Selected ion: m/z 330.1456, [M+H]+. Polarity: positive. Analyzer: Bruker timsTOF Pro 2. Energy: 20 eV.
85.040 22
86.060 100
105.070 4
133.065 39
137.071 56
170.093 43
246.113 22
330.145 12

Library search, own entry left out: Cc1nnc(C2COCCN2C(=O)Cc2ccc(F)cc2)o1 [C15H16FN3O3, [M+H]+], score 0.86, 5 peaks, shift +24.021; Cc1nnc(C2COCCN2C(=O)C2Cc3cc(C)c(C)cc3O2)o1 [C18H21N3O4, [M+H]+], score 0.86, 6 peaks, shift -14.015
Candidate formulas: C17H25ClFNS (+0.9 ppm), C10H16F5N7 (-1.2 ppm), C17H19N3O4 (+2.3 ppm), C15H16FN7O (-5.2 ppm), C17H20ClN5 (-7.3 ppm); 47 CHNOPSFCl formulas within 10 ppm
Elemental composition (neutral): C17H19N3O4
What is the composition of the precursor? C17H20N3O4+
Fragmentation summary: 246.113 C14H16NO3+, 170.093 C7H12N3O2+, 137.071 C7H9N2O+, 133.065 C9H9O+, 105.070 C8H9+, 86.060 C4H8NO+, 85.040 C3H5N2O+
Which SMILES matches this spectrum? C1(C)c2ccccc2OC1C(=O)N1CCOCC1c1nnc(C)o1
